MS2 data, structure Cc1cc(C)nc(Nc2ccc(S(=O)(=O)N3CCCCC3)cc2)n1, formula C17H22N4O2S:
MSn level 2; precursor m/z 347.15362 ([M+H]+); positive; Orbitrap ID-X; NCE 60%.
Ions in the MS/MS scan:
84.08042;5.3 (C5H10N+),
198.10221;100.0 (C12H12N3+),
199.11001;40.0 (C12H13N3+),
200.11772;2.9 (C12H14N3+),
214.09725;6.1,
231.10003;7.9
